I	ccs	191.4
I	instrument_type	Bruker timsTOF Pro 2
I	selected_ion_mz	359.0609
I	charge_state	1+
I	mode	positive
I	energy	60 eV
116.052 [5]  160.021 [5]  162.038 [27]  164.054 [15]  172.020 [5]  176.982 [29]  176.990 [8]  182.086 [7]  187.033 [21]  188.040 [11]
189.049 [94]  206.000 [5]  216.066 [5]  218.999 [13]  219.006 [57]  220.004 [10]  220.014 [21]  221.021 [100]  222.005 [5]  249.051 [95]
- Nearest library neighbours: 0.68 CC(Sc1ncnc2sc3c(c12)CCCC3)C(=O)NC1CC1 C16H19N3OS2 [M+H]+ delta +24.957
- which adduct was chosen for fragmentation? [M+Na]+
- Identify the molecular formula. C14H16N4O2S2
- Fragment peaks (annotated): 249.051 C12H13N2S2+, 221.021 C10H9N2S2+, 219.006 C10H7N2S2+
- What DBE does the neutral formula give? 9
- Structure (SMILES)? C(N)(=O)NC(=O)C(C)Sc1ncnc2sc3c(c12)CCCC3
